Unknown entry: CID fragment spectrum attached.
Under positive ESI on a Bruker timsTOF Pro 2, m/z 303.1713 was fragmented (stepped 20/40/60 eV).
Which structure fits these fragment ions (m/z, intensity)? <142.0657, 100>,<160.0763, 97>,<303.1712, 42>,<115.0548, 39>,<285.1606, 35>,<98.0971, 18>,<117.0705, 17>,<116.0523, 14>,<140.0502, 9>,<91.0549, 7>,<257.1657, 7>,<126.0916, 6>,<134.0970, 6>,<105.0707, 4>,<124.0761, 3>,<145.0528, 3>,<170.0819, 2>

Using [M+H]+, the arithmetic 303.1713 - 1.0073 gives 302.1640 Da for M.
Neutral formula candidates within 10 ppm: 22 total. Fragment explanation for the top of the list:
C8H24FN6O3P +2.9 ppm, 89%
C17H22N2O3 +3.2 ppm, 96%
C15H19FN6 -5.0 ppm, 57%
C11H23N6O2P +6.7 ppm, 29%
C10H19FN8O2 +8.4 ppm, 29%
Consensus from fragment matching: C17H22N2O3 (+3.2 ppm error, RDBE 8).
Taking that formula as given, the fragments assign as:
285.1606 C17H21N2O2+, loss of water (H2O)
257.1657 C16H21N2O+, loss of formic acid (or H2O + CO) (CH2O2)
160.0763 C10H10NO+, loss of C7H13NO2
142.0657 C10H8N+, loss of C7H15NO3
140.0502 C10H6N+, loss of C7H17NO3
117.0705 C9H9+, loss of C8H14N2O3
115.0548 C9H7+, loss of C8H16N2O3
98.0971 C6H12N+, loss of C11H11NO3
91.0549 C7H7+, loss of C10H16N2O3; benzyl/tropylium
Rough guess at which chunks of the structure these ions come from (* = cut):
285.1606 *C(=O)C1(C)CCCN(C(=O)N2CCc3ccccc3C2)C1
257.1657 *C1(C)CCCN(C(=O)N2CCc3ccccc3C2)C1
160.0763 *C(=O)N1CCc2ccccc2C1
117.0705 *CCc1ccccc1C*
On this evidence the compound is 3-methyl-1-(1,2,3,4-tetrahydroisoquinoline-2-carbonyl)piperidine-3-carboxylic acid (C17H22N2O3), SMILES CC1(C(=O)O)CCCN(C(=O)N2CCc3ccccc3C2)C1.
